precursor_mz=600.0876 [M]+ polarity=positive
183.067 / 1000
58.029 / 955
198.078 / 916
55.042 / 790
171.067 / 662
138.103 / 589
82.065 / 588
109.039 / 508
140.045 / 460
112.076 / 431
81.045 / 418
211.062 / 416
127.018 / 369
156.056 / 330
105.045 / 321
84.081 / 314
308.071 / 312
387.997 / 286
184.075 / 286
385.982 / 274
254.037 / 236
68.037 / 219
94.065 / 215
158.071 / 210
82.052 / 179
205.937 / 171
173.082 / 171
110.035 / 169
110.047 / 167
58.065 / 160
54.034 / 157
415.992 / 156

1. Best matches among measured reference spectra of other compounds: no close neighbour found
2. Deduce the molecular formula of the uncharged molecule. C24H24BrClN9O3+
3. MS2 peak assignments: 198.078 C10H8N5+; 183.067 C10H7N4+; 171.067 C9H7N4+; 138.103 C7H12N3+; 55.042 C3H5N+
4. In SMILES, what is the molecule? [N+](=O)([O-])c1ncn(C)c1C[N+](C)(C)CC=CC(=O)Nc1cc2c(Nc3ccc(Cl)c(Br)c3)ncnc2cn1
5. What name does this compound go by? Tarloxotinib
6. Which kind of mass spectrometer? Orbitrap ID-X
7. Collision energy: 60% (normalized)
